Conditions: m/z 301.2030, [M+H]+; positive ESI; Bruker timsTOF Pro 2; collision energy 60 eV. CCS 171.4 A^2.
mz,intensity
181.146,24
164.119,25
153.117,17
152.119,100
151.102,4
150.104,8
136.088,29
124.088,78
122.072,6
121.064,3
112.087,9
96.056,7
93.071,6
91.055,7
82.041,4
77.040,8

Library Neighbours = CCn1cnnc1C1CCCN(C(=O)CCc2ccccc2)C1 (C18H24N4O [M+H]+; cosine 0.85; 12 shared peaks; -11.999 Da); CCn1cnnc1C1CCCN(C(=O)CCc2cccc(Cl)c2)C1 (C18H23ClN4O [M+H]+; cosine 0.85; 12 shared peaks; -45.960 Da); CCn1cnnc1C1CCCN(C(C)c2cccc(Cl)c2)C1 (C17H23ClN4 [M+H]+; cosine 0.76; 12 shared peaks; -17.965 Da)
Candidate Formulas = C17H24N4O (+2.4 ppm), C16H29ClN2O (-3.7 ppm), C17H32S2 (+3.9 ppm), C11H26F2N4O3 (-5.2 ppm); 11 CHNOPSFCl formulas within 10 ppm
Formula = C17H24N4O
Precursor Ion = C17H25N4O+
Fragments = 152.119 C8H14N3+, 136.088 C7H10N3+, 124.088 C6H10N3+
Groups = amide; piperidine
Smiles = CCn1cnnc1C1CCCN(C(=O)C2CC3C=CC2C3)C1
